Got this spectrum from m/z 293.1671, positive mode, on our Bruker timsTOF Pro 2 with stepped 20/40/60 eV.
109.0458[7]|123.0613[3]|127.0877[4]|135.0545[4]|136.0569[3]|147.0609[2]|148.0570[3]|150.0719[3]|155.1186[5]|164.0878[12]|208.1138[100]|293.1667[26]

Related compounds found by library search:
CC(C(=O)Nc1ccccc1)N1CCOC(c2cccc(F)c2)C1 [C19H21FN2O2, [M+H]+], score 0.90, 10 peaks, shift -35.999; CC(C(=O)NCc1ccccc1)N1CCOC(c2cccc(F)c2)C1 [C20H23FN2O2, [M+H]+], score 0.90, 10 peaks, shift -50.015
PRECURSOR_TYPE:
[M+H]+
Give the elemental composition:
C16H21FN2O2
Identify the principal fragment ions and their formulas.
208.1138 C12H15FNO+; 164.0878 C10H11FN+; 109.0458 C7H6F+
Which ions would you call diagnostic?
109.0458 = fluorobenzyl
In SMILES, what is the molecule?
CC(C(=O)NC1CC1)N1CCOC(c2cccc(F)c2)C1
Substance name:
N-cyclopropyl-2-[2-(3-fluorophenyl)morpholin-4-yl]propanamide
